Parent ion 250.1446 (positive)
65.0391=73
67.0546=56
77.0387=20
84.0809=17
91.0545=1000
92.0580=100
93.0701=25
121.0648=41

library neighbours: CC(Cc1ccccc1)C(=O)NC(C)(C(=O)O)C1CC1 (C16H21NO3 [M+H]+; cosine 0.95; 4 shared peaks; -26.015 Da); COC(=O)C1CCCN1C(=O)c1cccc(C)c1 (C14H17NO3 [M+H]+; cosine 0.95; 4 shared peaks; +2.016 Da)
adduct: [M+H]+
candidate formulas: C14H19NO3 (+3.3 ppm), C12H21F2NS (+4.2 ppm), C9H20ClN5O (+6.8 ppm), C7H16FN7O2 (+9.5 ppm); 8 CHNOPSFCl formulas within 10 ppm
formula: C14H19NO3
fragments: 121.0648 C8H9O+; 91.0545 C7H7+; 67.0546 C5H7+; 65.0391 C5H5+
smiles: O=C(Cc1ccccc1OC)NC1CCC(O)C1
instrument: Bruker timsTOF Pro 2
collision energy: 60 eV
ccs: 157.4
